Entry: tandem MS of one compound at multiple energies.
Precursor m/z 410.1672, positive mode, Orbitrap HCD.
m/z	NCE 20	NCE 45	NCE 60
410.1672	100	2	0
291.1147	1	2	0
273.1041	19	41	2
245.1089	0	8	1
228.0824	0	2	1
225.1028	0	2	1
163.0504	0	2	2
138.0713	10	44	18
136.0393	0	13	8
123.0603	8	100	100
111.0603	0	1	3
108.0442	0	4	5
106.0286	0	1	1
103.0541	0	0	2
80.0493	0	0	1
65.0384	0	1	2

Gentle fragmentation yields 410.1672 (C23H22F2N3O2+) as the main ion, while stronger fragmentation makes 123.0603 (C8H8F+) the main ion.
{"adduct": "[M+H]+", "fragments": "273.1041 C15H14FN2O2+, 138.0713 C8H9FN+, 136.0393 C7H6NO2+, 123.0603 C8H8F+", "formula": "C23H21F2N3O2", "smiles": "Fc1ccc(CNC(=O)c2cncc(C(=O)NCc3ccc(F)c(C)c3)c2)cc1C"}
